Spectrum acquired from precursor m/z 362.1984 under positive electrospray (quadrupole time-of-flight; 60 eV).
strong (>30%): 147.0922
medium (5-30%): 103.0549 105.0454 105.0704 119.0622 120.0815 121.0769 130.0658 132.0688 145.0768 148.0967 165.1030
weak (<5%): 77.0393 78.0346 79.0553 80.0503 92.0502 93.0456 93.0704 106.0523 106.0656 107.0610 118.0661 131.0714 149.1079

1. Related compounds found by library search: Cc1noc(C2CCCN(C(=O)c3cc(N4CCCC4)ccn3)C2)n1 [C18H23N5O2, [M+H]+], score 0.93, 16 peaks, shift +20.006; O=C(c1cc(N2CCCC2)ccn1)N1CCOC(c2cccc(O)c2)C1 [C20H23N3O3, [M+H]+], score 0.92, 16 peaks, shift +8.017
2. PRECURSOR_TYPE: [M+H]+
3. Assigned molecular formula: C21H23N5O
4. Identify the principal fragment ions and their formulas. 147.0922 C9H11N2+, 132.0688 C8H8N2+, 130.0658 C9H8N+, 121.0769 C7H9N2+, 119.0622 C7H7N2+, 105.0704 C8H9+, 105.0454 C6H5N2+, 103.0549 C8H7+
5. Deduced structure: O=C(Nc1ccnn1CCc1ccccc1)c1cc(N2CCCC2)ccn1
